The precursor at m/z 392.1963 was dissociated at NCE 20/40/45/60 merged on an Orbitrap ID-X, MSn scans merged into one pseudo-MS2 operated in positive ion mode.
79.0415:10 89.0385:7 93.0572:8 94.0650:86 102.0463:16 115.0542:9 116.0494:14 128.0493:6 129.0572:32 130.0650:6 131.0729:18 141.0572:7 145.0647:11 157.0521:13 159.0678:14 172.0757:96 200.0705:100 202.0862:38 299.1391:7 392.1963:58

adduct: [M+H]+
candidate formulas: C19H29F3NO2P (+0.6 ppm), C23H25N3O3 (-1.5 ppm), C17H31Cl2N5O (-3.9 ppm); 37 CHNOPSFCl formulas within 5 ppm
formula: C23H25N3O3
fragments: 202.0862 C12H12NO2+; 200.0705 C12H10NO2+; 172.0757 C11H10NO+; 159.0678 C10H9NO+; 131.0729 C9H9N+; 129.0572 C9H7N+; 102.0463 C8H6+; 94.0650 C6H8N+
rdbe: 13
smiles: c1cc(CC2(O)CCN(C(=O)c3cc4ccc(OC)cc4nc3C)CC2)ccn1
